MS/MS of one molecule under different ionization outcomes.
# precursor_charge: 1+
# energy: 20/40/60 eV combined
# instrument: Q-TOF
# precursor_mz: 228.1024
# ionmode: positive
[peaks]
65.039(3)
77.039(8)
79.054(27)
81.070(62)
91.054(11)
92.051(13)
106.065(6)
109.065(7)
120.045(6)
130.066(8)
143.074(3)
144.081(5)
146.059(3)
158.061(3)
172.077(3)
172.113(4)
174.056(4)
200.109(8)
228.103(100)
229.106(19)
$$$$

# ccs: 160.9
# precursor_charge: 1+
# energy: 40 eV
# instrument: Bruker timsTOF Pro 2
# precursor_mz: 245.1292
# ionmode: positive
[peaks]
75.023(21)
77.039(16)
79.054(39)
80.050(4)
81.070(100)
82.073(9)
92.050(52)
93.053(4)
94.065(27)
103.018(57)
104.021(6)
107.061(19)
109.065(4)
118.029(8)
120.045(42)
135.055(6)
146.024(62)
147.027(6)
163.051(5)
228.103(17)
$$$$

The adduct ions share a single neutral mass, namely 244.1217 from 228.1024 as [M+H-NH3]+, 244.1219 from 245.1292 as [M+H]+.
{"formula": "C14H16N2O2", "fragments": "from the [M+H]+ precursor, 146.024 C8H4NO2+, 120.045 C7H6NO+, 103.018 C7H3O+, 92.050 C6H6N+, 81.070 C6H9+", "name": "3-(cyclohex-3-ene-1-amido)benzamide", "smiles": "NC(=O)c1cccc(NC(=O)C2CC=CCC2)c1"}
